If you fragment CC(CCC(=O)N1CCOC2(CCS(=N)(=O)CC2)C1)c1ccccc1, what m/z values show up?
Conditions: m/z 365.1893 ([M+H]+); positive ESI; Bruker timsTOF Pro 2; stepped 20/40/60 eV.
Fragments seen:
# faint (up to 5%)
105.070
# moderate (5 to 30%)
143.086, 128.063, 161.097, 188.075, 112.076, 91.055
# intense (over 30%)
365.191
